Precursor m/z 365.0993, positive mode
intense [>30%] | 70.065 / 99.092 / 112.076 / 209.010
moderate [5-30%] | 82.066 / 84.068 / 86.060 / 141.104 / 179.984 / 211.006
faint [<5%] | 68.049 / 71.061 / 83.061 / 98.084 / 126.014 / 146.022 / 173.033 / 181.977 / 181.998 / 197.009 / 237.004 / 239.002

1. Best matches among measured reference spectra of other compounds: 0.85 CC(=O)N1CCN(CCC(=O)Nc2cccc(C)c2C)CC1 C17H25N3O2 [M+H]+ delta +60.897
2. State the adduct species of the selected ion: [M+H]+
3. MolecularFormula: C14H16ClF3N4O2
4. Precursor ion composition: C14H17ClF3N4O2+
5. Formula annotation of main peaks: 141.104 C7H13N2O+; 112.076 C6H10NO+; 99.092 C5H11N2+; 98.084 C5H10N2+; 86.060 C4H8NO+; 84.068 C4H8N2+; 82.066 C5H8N+; 70.065 C4H8N+
6. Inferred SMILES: CC(=O)N1CCN(CC(=O)Nc2ncc(C(F)(F)F)cc2Cl)CC1
7. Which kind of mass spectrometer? Bruker timsTOF Pro 2
8. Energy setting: 60 eV
9. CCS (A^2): 185.2
